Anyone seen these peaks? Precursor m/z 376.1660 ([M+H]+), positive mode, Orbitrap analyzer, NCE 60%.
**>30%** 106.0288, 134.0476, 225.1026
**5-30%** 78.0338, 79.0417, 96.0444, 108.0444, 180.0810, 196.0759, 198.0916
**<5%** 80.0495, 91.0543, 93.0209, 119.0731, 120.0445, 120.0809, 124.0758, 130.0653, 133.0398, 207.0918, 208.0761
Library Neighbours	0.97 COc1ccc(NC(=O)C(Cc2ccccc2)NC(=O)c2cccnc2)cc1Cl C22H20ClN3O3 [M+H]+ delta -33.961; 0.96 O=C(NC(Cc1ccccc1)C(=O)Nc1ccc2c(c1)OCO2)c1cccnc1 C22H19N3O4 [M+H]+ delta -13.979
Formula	C22H21N3O3
Precursor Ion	C22H22N3O3+
Fragments	225.1026 C14H13N2O+; 134.0476 C7H6N2O+; 106.0288 C6H4NO+; 79.0417 C5H5N+; 78.0338 C5H4N+
Smiles	COc1ccc(NC(=O)C(Cc2ccccc2)NC(=O)c2cccnc2)cc1
